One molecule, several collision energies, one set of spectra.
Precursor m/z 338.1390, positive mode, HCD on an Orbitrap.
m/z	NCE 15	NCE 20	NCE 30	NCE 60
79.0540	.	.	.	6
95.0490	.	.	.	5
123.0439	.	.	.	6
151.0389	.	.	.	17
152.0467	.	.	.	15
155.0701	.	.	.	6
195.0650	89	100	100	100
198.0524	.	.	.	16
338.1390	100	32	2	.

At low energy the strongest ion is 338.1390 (C20H20NO4+), but at high energy 195.0650 (C10H11O4+) outgrows it.
What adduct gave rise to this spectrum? [M+H]+. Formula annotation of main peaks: 195.0650 C10H11O4+; 152.0467 C8H8O3+; 151.0389 C8H7O3+. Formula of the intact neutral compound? C20H19NO4. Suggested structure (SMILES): COc1cc(OC)c(OC)cc1C(=O)Nc1cccc2ccccc12.
